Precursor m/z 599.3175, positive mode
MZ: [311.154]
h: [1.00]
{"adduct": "[2M+Na]+", "formula": "C17H21FN2O", "instrument": "Bruker timsTOF Pro 2", "collision_energy": "stepped 20/40/60 eV", "ccs": "247.5"}
